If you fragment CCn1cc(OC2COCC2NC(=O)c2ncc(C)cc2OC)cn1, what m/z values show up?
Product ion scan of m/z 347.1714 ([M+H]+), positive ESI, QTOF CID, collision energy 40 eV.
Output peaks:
INTENSE (> 30 %): [92.0503 [C6H6N+] 122.0611 [C7H8NO+]]
MODERATE (5–30 %): [150.0559 [C8H8NO2+]]
FAINT (≤ 5 %): [149.0718 [C8H9N2O+] 150.0923 [C9H12NO+]]
CCS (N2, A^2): 182.1
